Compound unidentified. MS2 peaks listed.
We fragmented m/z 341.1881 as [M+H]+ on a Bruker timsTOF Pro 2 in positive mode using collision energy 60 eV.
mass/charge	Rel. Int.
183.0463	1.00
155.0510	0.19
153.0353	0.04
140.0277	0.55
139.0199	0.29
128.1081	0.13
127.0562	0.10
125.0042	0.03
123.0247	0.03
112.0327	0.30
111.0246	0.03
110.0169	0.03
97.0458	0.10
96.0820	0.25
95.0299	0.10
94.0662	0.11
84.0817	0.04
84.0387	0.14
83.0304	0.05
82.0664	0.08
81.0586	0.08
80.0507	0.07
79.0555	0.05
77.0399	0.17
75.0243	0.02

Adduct [M+H]+ -> M = 341.1881 - 1.0073 = 340.1808 Da
Even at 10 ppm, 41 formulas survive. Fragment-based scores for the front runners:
C14H26F2N2O5 -0.5 ppm, 100%
C17H25FN2O4 +2.9 ppm, 100%
C17H28N2O3S -3.6 ppm, 90%
C13H24N8OS +4.2 ppm, 90%
C14H26F2N2O5 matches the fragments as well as C17H25FN2O4; still, the formula is C17H25FN2O4 (+2.9 ppm, RDBE 6).
Which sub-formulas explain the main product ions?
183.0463 C9H8FO3+, loss of C8H18N2O
155.0510 C8H8FO2+, loss of C9H18N2O2
140.0277 C7H5FO2+, loss of C10H21N2O2
139.0199 C7H4FO2+, loss of C10H22N2O2
128.1081 C7H14NO+, loss of C10H12FNO3
112.0327 C6H5FO+, loss of C11H21N2O3
96.0820 C6H10N+, loss of C11H16FNO4
Annotation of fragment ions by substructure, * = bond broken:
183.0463 *C(=O)c1cc(OC)c(OC)cc1F
155.0510 *c1cc(OC)c(OC)cc1F
128.1081 *CC1CC(OC)CN1C
96.0820 *CC1CC(*)CN1C
Our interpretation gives 2-fluoro-4,5-dimethoxy-N-{[(2S,4S)-4-methoxy-1-methylpyrrolidin-2-yl]methyl}-N-methylbenzamide (C17H25FN2O4): COc1cc(F)c(C(=O)N(C)CC2CC(OC)CN2C)cc1OC
